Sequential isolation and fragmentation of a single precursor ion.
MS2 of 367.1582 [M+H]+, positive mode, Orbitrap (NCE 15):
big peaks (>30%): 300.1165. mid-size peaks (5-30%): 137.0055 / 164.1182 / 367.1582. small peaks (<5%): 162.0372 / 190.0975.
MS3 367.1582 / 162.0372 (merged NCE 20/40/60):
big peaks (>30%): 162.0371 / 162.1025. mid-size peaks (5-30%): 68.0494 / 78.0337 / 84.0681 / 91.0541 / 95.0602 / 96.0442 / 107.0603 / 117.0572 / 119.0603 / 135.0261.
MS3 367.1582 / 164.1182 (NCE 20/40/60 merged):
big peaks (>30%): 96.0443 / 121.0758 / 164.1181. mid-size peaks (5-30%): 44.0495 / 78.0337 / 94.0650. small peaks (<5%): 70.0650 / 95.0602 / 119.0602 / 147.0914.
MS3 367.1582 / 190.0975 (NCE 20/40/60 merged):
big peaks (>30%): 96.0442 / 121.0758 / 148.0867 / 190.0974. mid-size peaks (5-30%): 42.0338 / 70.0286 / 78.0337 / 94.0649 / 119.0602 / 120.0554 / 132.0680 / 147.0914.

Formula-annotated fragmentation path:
C20H23N4OS+, minus C11H15N3O gives C9H8NS+
C20H23N4OS+, minus C11H9NOS gives C9H14N3+
C20H23N4OS+, minus C10H11NS gives C10H12N3O+
1. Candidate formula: C20H22N4OS
2. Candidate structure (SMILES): O=C(CC(c1cccs1)n1cccc1)N1CCN(c2ccccn2)CC1
